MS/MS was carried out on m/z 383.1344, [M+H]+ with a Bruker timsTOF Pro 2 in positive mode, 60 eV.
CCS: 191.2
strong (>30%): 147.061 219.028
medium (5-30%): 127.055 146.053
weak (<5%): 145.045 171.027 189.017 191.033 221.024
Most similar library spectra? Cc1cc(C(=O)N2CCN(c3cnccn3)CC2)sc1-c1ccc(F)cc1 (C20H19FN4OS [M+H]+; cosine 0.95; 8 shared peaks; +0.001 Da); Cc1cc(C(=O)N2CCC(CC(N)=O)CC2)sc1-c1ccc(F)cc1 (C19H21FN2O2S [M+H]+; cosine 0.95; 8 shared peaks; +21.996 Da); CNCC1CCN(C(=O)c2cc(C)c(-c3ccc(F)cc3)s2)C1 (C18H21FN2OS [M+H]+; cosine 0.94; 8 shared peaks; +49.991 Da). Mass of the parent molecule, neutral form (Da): 382.1264. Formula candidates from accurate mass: C20H19FN4OS (+2.0 ppm), C12H15FN10O4 (+2.5 ppm), C19H23FO5S (+5.5 ppm); 136 CHNOPSFCl formulas within 10 ppm. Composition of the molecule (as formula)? C20H19FN4OS. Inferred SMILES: s1c(C(=O)N2CCN(c3ncccn3)CC2)cc(C)c1-c1ccc(F)cc1.
